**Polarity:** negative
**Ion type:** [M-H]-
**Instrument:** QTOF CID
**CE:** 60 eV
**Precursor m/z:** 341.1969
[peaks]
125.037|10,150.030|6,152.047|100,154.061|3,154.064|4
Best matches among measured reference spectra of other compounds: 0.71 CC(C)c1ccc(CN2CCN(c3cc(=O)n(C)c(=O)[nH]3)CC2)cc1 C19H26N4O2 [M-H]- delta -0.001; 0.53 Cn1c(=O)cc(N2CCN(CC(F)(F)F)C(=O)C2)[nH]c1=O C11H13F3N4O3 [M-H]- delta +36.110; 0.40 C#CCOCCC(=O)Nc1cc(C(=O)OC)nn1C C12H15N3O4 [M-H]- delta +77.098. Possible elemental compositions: C12H23FN10O (+0.4 ppm), C13H31ClN4O4 (+2.3 ppm), C15H22N10 (+3.8 ppm), C19H26N4O2 (-4.1 ppm), C17H31N2O3P (-8.9 ppm); 32 CHNOPSFCl formulas within 10 ppm. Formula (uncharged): C19H26N4O2. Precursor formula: C19H25N4O2-. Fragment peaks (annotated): 152.047 C6H6N3O2-; 150.030 C6H4N3O2-; 125.037 C5H5N2O2-. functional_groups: tertiary amine; benzene ring; piperidine; pyrimidine. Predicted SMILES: CN(CC1CCCCN1Cc1ccccc1)c1cc(=O)n(C)c(=O)[nH]1.
